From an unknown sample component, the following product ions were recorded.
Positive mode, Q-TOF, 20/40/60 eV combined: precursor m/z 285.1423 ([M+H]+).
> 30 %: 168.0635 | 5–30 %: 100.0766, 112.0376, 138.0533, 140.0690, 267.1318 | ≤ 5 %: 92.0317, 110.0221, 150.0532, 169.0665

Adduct [M+H]+ -> M = 285.1423 - 1.0073 = 284.1350 Da
A 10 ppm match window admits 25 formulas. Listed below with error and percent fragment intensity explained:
C11H19F3N2O3 +0.9 ppm, 98%
C9H16N8O3 +1.7 ppm, 98%
C8H21ClN6O3 -4.7 ppm, 98%
C14H18F2N2O2 +4.9 ppm, 100%
Same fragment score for C11H19F3N2O3 and C14H18F2N2O2; reported formula C11H19F3N2O3 (error +0.9 ppm, RDBE 2).
Key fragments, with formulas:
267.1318 C11H18F3N2O2+, loss of water (H2O)
168.0635 C6H9F3NO+, loss of C5H11NO2
140.0690 C5H9F3N+, loss of C6H11NO3
138.0533 C5H7F3N+, loss of C6H13NO3
112.0376 C3H5F3N+, loss of C8H15NO3
Which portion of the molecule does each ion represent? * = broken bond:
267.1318 *C(C)(C)CNC(=O)C1COCCN1CC(F)(F)F
168.0635 *C1COCCN1CC(F)(F)F
112.0376 *CN(*)CC(F)(F)F
Final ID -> CC(C)(O)CNC(=O)C1COCCN1CC(F)(F)F | C11H19F3N2O3
Closely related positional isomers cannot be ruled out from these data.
